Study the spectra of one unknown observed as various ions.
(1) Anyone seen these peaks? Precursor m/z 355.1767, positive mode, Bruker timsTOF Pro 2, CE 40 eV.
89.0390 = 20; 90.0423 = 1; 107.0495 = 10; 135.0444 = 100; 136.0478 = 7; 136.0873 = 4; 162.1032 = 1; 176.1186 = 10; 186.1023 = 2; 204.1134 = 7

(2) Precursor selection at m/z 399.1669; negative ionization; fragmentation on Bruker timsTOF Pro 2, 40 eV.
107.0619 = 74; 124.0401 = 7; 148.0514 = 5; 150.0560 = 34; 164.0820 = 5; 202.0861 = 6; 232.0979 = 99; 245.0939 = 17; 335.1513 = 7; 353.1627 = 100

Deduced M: 354.1694 from 355.1767 as [M+H]+; 354.1687 from 399.1669 as [M+HCOO]-.
Formula: C19H22N4O3
Fragments: from the [M+H]+ precursor, 204.1134 C11H14N3O+; 176.1186 C10H14N3+; 135.0444 C8H7O2+; 107.0495 C7H7O+; 89.0390 C7H5+
Smiles: Cc1nccc(CN2CCCC(NC(=O)c3cccc(CO)c3)C2=O)n1
